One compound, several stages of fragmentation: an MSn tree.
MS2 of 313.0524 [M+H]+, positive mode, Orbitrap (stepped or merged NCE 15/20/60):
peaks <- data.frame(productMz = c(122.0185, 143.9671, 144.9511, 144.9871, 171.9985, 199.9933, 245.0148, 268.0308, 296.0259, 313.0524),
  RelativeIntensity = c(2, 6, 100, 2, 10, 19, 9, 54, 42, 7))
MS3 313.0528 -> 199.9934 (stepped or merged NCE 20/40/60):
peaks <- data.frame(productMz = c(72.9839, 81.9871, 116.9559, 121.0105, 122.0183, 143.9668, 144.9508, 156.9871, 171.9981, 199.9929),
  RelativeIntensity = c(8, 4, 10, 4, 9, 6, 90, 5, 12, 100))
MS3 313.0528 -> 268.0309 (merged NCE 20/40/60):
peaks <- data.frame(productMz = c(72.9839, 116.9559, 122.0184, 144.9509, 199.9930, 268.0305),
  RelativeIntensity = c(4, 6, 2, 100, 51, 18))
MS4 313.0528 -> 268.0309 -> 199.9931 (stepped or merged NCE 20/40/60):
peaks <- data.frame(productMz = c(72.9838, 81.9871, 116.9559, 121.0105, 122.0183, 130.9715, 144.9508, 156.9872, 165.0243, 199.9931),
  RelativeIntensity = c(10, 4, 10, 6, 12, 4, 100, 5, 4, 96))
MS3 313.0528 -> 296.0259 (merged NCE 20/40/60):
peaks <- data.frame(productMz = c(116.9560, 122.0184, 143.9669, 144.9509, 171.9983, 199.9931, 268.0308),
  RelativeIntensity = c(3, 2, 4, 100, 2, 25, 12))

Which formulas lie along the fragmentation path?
C12H14ClN4O2S+ -(C4H7N3O)-> C8H7ClNOS+
C12H14ClN4O2S+ -(CH3NO)-> C11H11ClN3OS+ -(C3H4N2)-> C8H7ClNOS+
C12H14ClN4O2S+ -(H3N)-> C12H11ClN3O2S+
Formula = C12H13ClN4O2S
Smiles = CC(Cn1cccn1)(NC(=O)c1cscc1Cl)C(N)=O
